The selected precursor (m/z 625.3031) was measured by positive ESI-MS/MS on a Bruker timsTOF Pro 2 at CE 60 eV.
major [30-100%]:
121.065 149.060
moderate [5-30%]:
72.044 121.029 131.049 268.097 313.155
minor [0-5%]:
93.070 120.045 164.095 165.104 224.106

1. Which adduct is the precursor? [2M+H]+
2. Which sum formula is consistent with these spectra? C18H20N2O3
3. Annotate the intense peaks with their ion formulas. 313.155 C18H21N2O3+; 268.097 C16H14NO3+; 165.104 C9H13N2O+; 149.060 C9H9O2+; 131.049 C9H7O+; 121.065 C8H9O+; 121.029 C7H5O2+; 72.044 C3H6NO+
4. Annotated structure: CN(C)C(=O)c1ccc(NC(=O)c2ccccc2OCC)cc1
